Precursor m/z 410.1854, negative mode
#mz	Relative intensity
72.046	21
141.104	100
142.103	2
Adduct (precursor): [M+HCOO]-
Candidate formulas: C19H28ClN3O2 (+0.5 ppm), C25H23N3 (-5.5 ppm), C12H24F5N5O2 (+6.0 ppm), C20H31NOS2 (+6.8 ppm); 41 CHNOPSFCl formulas within 10 ppm
What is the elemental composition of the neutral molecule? C19H28ClN3O2
Fragment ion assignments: 141.104 C7H13N2O-; 72.046 C3H6NO-
List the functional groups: amide; urea; benzene ring; piperidine; aryl chloride
Translate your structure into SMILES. CNC(=O)C1CCCN(C(=O)NC(CC(C)C)c2ccc(Cl)cc2)C1
Instrument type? Bruker timsTOF Pro 2
Collision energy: 60 eV
Collision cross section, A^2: 200.8
